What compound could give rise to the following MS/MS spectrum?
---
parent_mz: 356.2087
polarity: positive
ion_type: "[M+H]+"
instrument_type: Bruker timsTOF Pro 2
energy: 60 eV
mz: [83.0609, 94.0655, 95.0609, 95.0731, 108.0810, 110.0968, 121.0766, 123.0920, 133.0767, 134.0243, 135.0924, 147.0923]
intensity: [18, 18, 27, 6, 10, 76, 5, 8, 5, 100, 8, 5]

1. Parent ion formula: C19H26N5O2+
2. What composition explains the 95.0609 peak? C5H7N2+
3. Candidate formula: C19H25N5O2
4. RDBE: 10
5. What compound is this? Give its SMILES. Cc1oc(C#N)cc1C(=O)N(C)CC1CCCN(C)C1c1cncn1C
